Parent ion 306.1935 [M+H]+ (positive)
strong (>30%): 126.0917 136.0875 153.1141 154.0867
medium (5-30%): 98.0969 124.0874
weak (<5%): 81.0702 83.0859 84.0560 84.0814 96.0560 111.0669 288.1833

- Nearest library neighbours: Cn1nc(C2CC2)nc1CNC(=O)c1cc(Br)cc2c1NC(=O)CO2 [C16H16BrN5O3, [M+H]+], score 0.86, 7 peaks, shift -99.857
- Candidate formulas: C12H24FN5O3 (-0.3 ppm), C13H28N3O3P (-2.0 ppm), C15H23N5O2 (+3.4 ppm), C14H27NO6 (+7.8 ppm), C12H24F5N3 (-9.2 ppm); 12 CHNOPSFCl formulas within 10 ppm
- Assigned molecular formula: C15H23N5O2
- Best-matching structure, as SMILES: Cc1nnc(CNC(=O)CC2CCCCNC2=O)n1C1CC1
- Which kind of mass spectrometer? Bruker timsTOF Pro 2
- Collision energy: 40 eV
- Collision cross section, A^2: 171.4
